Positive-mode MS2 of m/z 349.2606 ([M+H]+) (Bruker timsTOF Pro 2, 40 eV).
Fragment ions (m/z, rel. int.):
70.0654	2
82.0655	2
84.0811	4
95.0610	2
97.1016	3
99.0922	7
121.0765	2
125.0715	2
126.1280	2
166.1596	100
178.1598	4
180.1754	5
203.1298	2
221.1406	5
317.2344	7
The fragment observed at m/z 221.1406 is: C11H17N4O+. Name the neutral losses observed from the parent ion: CH4O (methanol) to 317.2344. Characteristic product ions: 70.0654 = pyrrolinium (proline/pyrrolidine immonium). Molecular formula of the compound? C19H32N4O2. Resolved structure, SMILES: COC(C(=O)NCC1CCCN1CC1CCCCC1)c1cnn(C)c1.
